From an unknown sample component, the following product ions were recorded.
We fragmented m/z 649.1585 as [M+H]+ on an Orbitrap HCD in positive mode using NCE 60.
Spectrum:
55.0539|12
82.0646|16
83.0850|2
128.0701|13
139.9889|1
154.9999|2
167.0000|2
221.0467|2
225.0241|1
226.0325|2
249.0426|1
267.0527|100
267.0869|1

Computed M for [M+H]+: 649.1585 - 1.0073 = 648.1512
formula_candidates=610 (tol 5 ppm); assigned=C29H34Cl2N6O3S2; error=+0.2 ppm; rdbe=15
Candidate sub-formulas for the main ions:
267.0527 C12H12ClN2O3+, loss of C17H23ClN4S2
128.0701 C6H10NO2+, loss of C23H25Cl2N5OS2
82.0646 C5H8N+, loss of C24H27Cl2N5O3S2
55.0539 C4H7+, loss of C25H28Cl2N6O3S2
Bond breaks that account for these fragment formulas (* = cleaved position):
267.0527 *C(=O)c1cnc(N2CCC(C(=O)O)CC2)c(Cl)c1
128.0701 *N1CCC(C(=O)O)CC1
82.0646 *C1CCN(*)CC1
Pretty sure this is Avatrombopag, C29H34Cl2N6O3S2, SMILES O=C(Nc1nc(-c2cc(Cl)cs2)c(N2CCN(C3CCCCC3)CC2)s1)c1cnc(N2CCC(C(=O)O)CC2)c(Cl)c1.
What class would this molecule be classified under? Piperazines
